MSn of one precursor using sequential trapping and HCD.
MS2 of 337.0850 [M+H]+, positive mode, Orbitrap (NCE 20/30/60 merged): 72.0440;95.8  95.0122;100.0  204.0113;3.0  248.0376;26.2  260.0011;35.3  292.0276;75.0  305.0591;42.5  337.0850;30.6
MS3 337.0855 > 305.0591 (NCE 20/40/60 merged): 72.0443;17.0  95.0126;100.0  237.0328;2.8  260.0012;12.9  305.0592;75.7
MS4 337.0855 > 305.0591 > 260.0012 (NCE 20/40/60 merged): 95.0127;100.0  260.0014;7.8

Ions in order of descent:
C15H17N2O5S+ -(CH4O)-> C14H13N2O4S+ -(C2H7N)-> C12H6NO4S+
Q: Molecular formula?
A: C15H16N2O5S
Q: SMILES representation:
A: COC(=O)c1c(NC(=O)c2ccco2)sc(C(=O)N(C)C)c1C
